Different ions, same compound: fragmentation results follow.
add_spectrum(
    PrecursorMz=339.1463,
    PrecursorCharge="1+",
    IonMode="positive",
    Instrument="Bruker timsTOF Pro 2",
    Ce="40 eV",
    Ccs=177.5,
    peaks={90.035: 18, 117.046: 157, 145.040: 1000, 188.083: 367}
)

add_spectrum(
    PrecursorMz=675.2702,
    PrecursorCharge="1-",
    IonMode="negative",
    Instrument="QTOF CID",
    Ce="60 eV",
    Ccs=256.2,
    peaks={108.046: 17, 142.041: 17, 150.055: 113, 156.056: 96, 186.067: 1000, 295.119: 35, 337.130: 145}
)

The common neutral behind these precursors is 338.1390 from 339.1463 as [M+H]+; 338.1387 from 675.2702 as [2M-H]-.
Based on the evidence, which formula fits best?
C18H18N4O3
What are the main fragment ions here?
from the [M+H]+ precursor, 188.083 C10H10N3O+, 145.040 C8H5N2O+, 117.046 C7H5N2+
Can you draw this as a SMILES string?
CC(=O)Nc1cccc(OCCNC(=O)c2ccc3[nH]cnc3c2)c1
